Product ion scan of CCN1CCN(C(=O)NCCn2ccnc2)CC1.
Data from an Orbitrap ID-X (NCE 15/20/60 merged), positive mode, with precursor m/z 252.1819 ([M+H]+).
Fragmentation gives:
abundant (above 30% of base peak): 184.1444 [C9H18N3O+] | less abundant (5-30%): 44.0493 [C2H6N+], 70.0284 [C3H4NO+], 72.0805 [C4H10N+], 98.0961 [C6H12N+], 113.0707 [C5H9N2O+], 252.1822 [C12H22N5O+] | low abundance (below 5%): 56.0492 [C3H6N+], 70.0648 [C4H8N+], 113.1070 [C6H13N2+], 115.1228 [C6H15N2+]
